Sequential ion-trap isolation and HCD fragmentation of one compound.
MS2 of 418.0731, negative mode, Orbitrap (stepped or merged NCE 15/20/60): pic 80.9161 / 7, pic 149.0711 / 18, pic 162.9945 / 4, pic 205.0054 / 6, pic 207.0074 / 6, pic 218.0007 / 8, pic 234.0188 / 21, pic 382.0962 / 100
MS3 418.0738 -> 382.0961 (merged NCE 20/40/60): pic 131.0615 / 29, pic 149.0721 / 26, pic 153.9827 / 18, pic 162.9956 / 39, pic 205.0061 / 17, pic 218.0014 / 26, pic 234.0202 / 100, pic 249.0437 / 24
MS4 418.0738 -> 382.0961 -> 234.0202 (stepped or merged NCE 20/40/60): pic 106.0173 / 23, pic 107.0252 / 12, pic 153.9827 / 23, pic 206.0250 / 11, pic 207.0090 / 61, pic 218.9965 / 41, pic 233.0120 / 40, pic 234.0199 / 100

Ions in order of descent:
C20H18Cl2N3O3- -(ClH)-> C20H17ClN3O3-
ADDUCT: [M+Cl]-
FORMULA: C20H18ClN3O3
SMILES: COc1ccc(-c2ccc(C=NNC(=O)CNc3ccccc3)o2)cc1Cl
NAME: 2-anilino-N'-{[5-(3-chloro-4-methoxyphenyl)-2-furyl]methylene}acetohydrazide
